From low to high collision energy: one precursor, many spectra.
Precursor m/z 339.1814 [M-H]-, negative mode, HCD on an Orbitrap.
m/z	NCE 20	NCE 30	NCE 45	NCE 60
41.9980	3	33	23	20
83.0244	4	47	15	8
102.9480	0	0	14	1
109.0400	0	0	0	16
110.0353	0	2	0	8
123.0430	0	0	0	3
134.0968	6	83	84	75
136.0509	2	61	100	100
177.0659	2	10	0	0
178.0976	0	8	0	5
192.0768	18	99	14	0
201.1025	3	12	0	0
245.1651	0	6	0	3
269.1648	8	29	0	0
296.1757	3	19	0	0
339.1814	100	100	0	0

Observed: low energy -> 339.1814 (C19H23N4O2-) base peak; high energy -> 136.0509 (C6H6N3O-) base peak.
Determine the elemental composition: C19H24N4O2
Which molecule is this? 1-(6-OXO-1,6-DIHYDROPYRIDAZIN-4-YL)-N-[3-(PROPAN-2-YL)PHENYL]PIPERIDINE-3-CARBOXAMIDE
Annotated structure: CC(C)c1cccc(NC(=O)C2CCCN(c3cn[nH]c(=O)c3)C2)c1
